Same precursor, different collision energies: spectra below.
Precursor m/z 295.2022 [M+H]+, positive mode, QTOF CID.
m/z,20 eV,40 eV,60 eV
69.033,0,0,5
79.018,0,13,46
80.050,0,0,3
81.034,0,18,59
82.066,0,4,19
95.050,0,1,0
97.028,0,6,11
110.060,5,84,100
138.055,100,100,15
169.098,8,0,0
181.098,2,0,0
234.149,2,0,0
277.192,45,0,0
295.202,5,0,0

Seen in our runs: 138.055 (C7H8NO2+) tops the low-energy scan, 110.060 (C6H8NO+) tops the high-energy scan.
1. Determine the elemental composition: C16H26N2O3
2. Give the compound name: 5-({[(1-hydroxy-4-methylcyclohexyl)methyl](methyl)amino}methyl)-N-methylfuran-2-carboxamide
3. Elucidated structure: CNC(=O)c1ccc(CN(C)CC2(O)CCC(C)CC2)o1
